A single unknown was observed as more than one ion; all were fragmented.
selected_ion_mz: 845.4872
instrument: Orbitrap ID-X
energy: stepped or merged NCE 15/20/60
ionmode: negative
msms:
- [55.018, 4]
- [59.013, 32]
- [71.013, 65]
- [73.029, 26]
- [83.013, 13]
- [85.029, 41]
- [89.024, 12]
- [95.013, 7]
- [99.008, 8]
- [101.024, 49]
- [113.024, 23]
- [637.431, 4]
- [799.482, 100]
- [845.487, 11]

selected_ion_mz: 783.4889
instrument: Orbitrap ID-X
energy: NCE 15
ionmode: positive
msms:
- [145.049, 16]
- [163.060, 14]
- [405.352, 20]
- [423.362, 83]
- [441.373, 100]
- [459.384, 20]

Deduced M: 800.4890 from 845.4872 as [M+HCOO]-; 800.4922 from 783.4889 as [M+H-H2O]+.
Give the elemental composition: C42H72O14
Which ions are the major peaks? from the [M+H-H2O]+ precursor, 459.384 C30H51O3+, 441.373 C30H49O2+, 423.362 C30H47O+, 405.352 C30H45+, 145.049 C6H9O4+
Is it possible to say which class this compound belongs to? Lipids and lipid-like molecules > Steroids and steroid derivatives > Steroidal glycosides
SMILES: CC(CCC(O)C(C)(C)O)C1CCC2(C)C3CC=C4C(CCC(OC5OC(COC6OC(CO)C(O)C(O)C6O)C(O)C(O)C5O)C4(C)C)C3(C)C(O)CC12C
Any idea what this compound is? Mogroside II-A2
